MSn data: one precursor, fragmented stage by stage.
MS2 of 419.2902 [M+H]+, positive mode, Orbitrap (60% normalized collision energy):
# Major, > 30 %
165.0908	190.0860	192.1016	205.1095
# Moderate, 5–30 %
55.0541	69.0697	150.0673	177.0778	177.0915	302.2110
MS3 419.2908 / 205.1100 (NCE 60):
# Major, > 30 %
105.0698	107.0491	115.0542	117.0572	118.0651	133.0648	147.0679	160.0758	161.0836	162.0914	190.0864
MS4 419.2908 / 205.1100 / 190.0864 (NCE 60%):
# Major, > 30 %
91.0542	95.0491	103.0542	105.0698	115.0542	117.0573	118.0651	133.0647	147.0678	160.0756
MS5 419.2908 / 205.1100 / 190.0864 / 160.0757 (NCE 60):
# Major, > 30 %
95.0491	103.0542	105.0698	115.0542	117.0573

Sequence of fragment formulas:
C24H39N2O4+, minus C12H24NO2 gives C12H15NO2+, minus CH3 gives C11H12NO2+, minus CH2O gives C10H10NO+
formula	C24H38N2O4
smiles	COc1cc2c(cc1OC)C1CC(OC(=O)C(N)C(C)C)C(CC(C)C)CN1CC2
name	Valbenazine
